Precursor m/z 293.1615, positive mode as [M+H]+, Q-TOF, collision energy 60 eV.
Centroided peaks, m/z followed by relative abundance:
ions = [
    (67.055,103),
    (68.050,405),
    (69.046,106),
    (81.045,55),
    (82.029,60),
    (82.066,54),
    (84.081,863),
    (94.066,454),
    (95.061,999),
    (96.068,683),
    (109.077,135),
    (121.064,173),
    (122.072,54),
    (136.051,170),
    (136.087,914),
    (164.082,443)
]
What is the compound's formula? C14H20N4O3. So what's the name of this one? rac-(2R,5R)-1-[2-(3-cyclopropyl-1-methyl-1H-1,2,4-triazol-5-yl)acetyl]-5-methylpyrrolidine-2-carboxylic acid. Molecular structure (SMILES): CC1CCC(C(=O)O)N1C(=O)Cc1nc(C2CC2)nn1C.
